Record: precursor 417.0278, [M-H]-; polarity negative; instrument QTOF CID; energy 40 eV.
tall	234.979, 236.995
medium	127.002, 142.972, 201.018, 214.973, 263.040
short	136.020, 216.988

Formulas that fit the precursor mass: C20H13ClF2N2O2S (-0.9 ppm), C15H16ClF5N2S2 (-3.1 ppm), C15H19ClF3O4PS (-7.5 ppm), C21H5F3N4O3 (+8.9 ppm); 318 CHNOPSFCl formulas within 10 ppm. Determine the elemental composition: C20H13ClF2N2O2S. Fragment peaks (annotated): 234.979 C12H5ClFS-, 201.018 C12H6FS-, 127.002 C6H4FS-. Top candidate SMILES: NC(=O)c1cc(NC(=O)c2c(F)cccc2Sc2ccc(Cl)cc2)ccc1F.
